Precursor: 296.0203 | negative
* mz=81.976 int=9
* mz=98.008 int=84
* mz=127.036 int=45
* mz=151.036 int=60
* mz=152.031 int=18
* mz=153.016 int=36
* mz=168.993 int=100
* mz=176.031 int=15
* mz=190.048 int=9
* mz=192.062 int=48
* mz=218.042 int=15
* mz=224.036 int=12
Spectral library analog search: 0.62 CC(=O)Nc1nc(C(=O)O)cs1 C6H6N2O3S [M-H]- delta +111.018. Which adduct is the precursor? [M-H]-. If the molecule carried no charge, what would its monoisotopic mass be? 297.0271. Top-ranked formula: C13H9F2NO3S. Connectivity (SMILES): C(C(=O)Nc1cc(C(=O)O)cs1)c1ccc(F)c(F)c1. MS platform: Bruker timsTOF Pro 2. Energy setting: 40 eV. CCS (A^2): 164.0.
